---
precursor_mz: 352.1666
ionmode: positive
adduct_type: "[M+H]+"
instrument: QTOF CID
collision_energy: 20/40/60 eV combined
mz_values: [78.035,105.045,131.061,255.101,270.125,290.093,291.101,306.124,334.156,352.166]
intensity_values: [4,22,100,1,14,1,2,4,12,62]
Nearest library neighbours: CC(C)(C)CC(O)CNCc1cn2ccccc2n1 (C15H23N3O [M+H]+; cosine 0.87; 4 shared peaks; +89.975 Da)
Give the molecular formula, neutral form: C20H21N3O3
Main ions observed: 334.156 C20H20N3O2+; 306.124 C18H16N3O2+; 270.125 C15H16N3O2+; 131.061 C8H7N2+; 78.035 C5H4N+
Tentative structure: COc1ccc(NC(=O)C2CCC2)cc1OCc1cn2ccccc2n1
So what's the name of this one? N-[3-({imidazo[1,2-a]pyridin-2-yl}methoxy)-4-methoxyphenyl]cyclobutanecarboxamide
